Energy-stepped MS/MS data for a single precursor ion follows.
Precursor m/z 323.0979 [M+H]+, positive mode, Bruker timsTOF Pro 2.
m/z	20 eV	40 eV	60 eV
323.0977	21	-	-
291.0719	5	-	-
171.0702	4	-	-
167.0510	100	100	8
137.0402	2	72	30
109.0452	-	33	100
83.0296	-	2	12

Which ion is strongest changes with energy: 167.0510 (C9H8FO2+) at the low end, 109.0452 (C7H6F+) at the high end.
Main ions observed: 167.0510 C9H8FO2+; 137.0402 C8H6FO+; 109.0452 C7H6F+
What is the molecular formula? C14H15FN4O2S
Report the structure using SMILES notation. COC(=O)c1cc(F)ccc1CSc1nnc(N)n1C1CC1
Putative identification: methyl 2-{[(5-amino-4-cyclopropyl-4H-1,2,4-triazol-3-yl)sulfanyl]methyl}-5-fluorobenzoate
